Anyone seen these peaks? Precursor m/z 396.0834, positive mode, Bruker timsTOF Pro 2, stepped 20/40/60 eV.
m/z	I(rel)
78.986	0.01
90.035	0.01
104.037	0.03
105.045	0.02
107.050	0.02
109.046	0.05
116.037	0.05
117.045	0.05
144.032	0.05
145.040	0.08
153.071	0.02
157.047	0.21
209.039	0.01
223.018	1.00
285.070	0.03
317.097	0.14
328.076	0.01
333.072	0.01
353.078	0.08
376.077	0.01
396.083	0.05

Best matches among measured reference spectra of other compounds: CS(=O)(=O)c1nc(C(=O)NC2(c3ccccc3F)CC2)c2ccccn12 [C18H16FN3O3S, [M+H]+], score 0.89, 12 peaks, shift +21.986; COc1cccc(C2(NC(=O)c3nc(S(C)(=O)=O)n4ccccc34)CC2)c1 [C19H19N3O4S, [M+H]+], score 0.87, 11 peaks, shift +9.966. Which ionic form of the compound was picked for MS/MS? [M+H]+. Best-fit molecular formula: C17H15F2N3O4S. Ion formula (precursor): C17H16F2N3O4S+. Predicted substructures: amide; sulfone; benzene ring; pyridine; imidazole. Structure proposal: CS(=O)(=O)c1nc(C(=O)NCc2cccc(OC(F)F)c2)c2ccccn12. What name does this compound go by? N-{[3-(difluoromethoxy)phenyl]methyl}-3-methanesulfonylimidazo[1,5-a]pyridine-1-carboxamide.
